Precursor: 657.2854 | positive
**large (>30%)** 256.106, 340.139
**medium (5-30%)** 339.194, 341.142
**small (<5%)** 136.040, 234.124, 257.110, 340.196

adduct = [2M+Na]+
formula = C15H19N5O3
fragments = 340.139 C15H19N5NaO3+, 256.106 C12H15N3NaO2+, 234.124 C12H16N3O2+
groups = amide; methoxy; tertiary amine; pyridine; piperazine
smiles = n1cccc(C(=O)N2CCN(C)C(c3nc(C)no3)C2)c1OC
name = 4-(2-methoxypyridine-3-carbonyl)-1-methyl-2-(3-methyl-1,2,4-oxadiazol-5-yl)piperazine
instrument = Bruker timsTOF Pro 2
collision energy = stepped 20/40/60 eV
ccs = 239.1
